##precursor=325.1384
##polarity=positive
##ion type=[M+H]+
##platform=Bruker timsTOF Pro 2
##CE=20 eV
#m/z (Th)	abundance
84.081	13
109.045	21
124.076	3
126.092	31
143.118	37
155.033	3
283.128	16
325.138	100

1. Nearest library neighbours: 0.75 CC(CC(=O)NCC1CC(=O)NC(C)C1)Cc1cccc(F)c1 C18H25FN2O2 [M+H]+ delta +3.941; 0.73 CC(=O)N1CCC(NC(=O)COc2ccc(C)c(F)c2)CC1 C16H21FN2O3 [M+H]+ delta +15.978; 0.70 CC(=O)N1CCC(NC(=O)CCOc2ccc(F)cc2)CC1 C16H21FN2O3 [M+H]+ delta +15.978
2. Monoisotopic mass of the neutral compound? 324.1308
3. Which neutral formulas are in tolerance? C10H21ClN6O4 (-0.5 ppm), C16H21FN2O2S (+1.1 ppm), C14H26FO3PS (-4.0 ppm), C15H26ClFO2S (-4.6 ppm), C12H17FN8S (+9.4 ppm); 50 CHNOPSFCl formulas within 10 ppm
4. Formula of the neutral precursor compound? C16H21FN2O2S
5. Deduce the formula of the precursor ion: C16H22FN2O2S+
6. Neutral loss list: C2H2O (ketene) to 283.128
7. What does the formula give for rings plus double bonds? 7
8. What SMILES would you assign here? C1(NC(=O)CSCc2cccc(F)c2)CCN(C(C)=O)CC1
9. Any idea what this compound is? N-(1-acetylpiperidin-4-yl)-2-{[(3-fluorophenyl)methyl]sulfanyl}acetamide
